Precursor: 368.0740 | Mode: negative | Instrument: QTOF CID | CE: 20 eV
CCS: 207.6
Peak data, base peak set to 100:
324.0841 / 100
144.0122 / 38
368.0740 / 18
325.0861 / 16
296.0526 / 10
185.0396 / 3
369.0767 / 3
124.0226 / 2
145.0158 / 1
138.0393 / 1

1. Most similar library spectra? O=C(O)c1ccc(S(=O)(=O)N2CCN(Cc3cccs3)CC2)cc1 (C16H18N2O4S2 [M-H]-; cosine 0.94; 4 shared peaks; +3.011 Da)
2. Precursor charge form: [M-H]-
3. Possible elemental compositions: C15H19N3O4S2 (-1.1 ppm), C10H14F3N7O3S (-4.9 ppm), C11H18F2N5O3PS (-6.3 ppm), C18H10F3N5O (-6.7 ppm), C21H12ClN5 (+8.5 ppm); 131 CHNOPSFCl formulas within 10 ppm
4. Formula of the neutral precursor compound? C15H19N3O4S2
5. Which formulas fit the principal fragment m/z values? 324.0841 C14H18N3O2S2-, 296.0526 C12H14N3O2S2-, 144.0122 C5H6NO2S-
6. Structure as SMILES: Cn1cc(S(=O)(=O)N2CCN(Cc3cccs3)CC2)cc1C(=O)O
